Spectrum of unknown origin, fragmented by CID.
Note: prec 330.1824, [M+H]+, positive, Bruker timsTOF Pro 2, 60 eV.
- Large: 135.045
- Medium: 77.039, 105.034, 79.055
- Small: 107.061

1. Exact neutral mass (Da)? 329.1739
2. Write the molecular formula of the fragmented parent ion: C18H24N3O3+
3. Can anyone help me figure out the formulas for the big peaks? 135.045 C8H7O2+, 105.034 C7H5O+, 79.055 C6H7+, 77.039 C6H5+
4. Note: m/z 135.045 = C8H7O2+
5. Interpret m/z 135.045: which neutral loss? C10H17N3O
6. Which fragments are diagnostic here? 135.045 = methylenedioxybenzyl or methoxybenzoyl; 77.039 = phenyl
7. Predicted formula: C18H23N3O3
8. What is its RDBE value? 9
9. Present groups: secondary amine, benzene ring, imidazole
10. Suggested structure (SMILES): Cn1ccnc1C1OCCCC1CNCc1ccc2c(c1)OCO2
